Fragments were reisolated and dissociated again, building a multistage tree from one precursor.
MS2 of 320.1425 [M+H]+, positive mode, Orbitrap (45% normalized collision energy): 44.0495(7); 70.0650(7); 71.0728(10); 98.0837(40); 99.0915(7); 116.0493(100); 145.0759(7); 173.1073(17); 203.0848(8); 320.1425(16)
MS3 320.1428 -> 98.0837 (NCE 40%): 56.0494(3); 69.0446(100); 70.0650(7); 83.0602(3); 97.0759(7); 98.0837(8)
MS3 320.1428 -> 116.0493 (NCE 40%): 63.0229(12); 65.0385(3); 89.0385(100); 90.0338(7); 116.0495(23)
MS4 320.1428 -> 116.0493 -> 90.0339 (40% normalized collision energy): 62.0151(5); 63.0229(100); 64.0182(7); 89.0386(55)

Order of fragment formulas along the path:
C16H22N3O2S+ -(C11H12NO2S)-> C5H10N2+
C16H22N3O2S+ -(C8H16N2O2S)-> C8H6N+ -(C2H2)-> C6H4N+
What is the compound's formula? C16H21N3O2S. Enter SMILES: c1c(C#N)cccc1CN1CCCN(S(=O)(=O)C2CC2)CC1. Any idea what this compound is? 3-{[4-(cyclopropanesulfonyl)-1,4-diazepan-1-yl]methyl}benzonitrile.
